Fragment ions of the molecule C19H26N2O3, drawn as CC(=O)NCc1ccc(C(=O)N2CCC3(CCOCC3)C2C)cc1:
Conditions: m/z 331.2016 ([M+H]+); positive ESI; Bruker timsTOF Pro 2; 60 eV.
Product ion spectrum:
mz,intensity,formula
89.0393,580,C7H5+
90.0471,363,C7H6+
91.0549,999,C7H7+
106.0659,878,C7H8N+
118.0422,392,C8H6O+
134.0611,643,C8H8NO+
146.0609,522,C9H8NO+
176.0716,749,C10H10NO2+
CCS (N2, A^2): 186.4
